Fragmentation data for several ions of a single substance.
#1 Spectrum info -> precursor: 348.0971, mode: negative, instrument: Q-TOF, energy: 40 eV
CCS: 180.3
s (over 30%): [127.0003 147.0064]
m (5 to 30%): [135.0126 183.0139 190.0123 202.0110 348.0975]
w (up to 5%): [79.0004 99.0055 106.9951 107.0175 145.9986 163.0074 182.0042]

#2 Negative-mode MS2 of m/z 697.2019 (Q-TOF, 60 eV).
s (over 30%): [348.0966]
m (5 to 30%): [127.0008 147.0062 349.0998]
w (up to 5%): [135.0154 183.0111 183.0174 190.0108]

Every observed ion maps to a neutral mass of 349.1044 from 348.0971 as [M-H]-, 349.1046 from 697.2019 as [2M-H]-.
Question: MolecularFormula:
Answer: C17H14F3N3O2
Question: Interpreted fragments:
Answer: from the [M-H]- precursor, 190.0123 C7H3F3NO2-; 183.0139 C8H3F2NO2-; 147.0064 C6H2F3O-; 145.9986 C6HF3O-; 127.0003 C6HF2O-
Question: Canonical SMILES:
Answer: Cc1cccn2cc(CCNC(=O)c3cc(F)c(F)c(O)c3F)nc12
